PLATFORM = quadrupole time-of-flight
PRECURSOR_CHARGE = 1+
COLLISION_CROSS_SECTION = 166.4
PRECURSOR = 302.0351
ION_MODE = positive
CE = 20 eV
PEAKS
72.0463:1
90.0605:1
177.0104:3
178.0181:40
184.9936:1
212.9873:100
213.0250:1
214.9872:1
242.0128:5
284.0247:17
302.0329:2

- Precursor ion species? [M+H]+
- Which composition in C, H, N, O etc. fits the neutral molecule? C13H13Cl2NO3
- Any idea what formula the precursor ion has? C13H14Cl2NO3+
- Fragment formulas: 284.0247 C13H12Cl2NO2+, 242.0128 C11H10Cl2NO+, 212.9873 C10H7Cl2O+
- RDBE: 7
- Anyone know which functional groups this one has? carboxylic acid, amide, benzene ring, aryl chloride
- Predicted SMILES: O=C(O)CCNC(=O)C1CC1c1ccc(Cl)cc1Cl
- Compound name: 3-{[2-(2,4-dichlorophenyl)cyclopropyl]formamido}propanoic acid
